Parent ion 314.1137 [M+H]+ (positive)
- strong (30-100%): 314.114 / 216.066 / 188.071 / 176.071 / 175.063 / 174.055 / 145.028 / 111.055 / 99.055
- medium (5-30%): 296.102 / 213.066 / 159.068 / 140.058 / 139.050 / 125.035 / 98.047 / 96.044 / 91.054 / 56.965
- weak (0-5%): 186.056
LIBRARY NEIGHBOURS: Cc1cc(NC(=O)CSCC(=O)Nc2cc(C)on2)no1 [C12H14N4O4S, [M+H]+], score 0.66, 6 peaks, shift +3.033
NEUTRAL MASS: 313.1063
FORMULA: C16H15N3O4
SMILES: Cc1cc(NC(=O)COc2cccc3c(=O)n(C)ccc23)no1
INSTRUMENT: Orbitrap ID-X
COLLISION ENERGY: 30% (normalized)
